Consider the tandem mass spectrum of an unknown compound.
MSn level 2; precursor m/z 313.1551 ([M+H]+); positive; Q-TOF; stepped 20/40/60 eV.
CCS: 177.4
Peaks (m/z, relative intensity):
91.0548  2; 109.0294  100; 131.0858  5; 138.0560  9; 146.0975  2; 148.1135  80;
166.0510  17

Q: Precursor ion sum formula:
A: C18H21N2O3+
Q: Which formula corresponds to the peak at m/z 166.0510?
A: C8H8NO3+
Q: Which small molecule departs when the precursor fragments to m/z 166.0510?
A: C10H13N
Q: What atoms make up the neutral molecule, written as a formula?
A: C18H20N2O3
Q: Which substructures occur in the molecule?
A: amide, benzene ring, furan
Q: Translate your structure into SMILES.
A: Cc1occc1C(=O)NCC(=O)N1Cc2ccccc2CC1C
